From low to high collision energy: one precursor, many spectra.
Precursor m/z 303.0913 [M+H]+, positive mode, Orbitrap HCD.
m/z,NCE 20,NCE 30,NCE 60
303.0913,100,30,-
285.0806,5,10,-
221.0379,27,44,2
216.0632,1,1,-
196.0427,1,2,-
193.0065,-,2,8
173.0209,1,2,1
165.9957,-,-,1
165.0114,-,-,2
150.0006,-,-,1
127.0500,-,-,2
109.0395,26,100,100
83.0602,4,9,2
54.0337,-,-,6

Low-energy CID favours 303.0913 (C14H15N4O2S+), whereas high-energy CID favours 109.0395 (C5H5N2O+).
Which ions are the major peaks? 285.0806 C14H13N4OS+; 221.0379 C10H9N2O2S+; 109.0395 C5H5N2O+. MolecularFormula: C14H14N4O2S. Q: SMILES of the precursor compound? CCOc1ccc2nc(NC(=O)c3ccnn3C)sc2c1.
